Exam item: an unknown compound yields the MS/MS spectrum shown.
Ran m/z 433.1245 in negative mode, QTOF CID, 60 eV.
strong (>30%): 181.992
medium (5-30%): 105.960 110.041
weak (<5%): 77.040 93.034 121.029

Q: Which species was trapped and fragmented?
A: [M-H]-
Q: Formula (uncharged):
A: C21H23FN2O5S
Q: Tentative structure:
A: C1(C(=O)Nc2ccc(F)cc2)CCN(S(=O)(=O)c2ccccc2C(=O)OCC)CC1
